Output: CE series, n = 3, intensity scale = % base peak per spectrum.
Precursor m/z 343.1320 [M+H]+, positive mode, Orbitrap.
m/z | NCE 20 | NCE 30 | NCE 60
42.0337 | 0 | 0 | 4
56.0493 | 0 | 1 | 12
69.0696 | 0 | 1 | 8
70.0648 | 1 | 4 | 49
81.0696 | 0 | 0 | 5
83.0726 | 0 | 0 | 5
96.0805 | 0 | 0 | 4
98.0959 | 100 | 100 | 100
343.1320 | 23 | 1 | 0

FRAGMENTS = 98.0959 C6H12N+; 70.0648 C4H8N+; 56.0493 C3H6N+
FORMULA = C15H22N2O5S
SMILES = COC(=O)c1ccc(S(=O)(=O)NC2CCCNC2C)cc1OC
NAME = methyl 2-methoxy-4-[(2-methylpiperidin-3-yl)sulfamoyl]benzoate
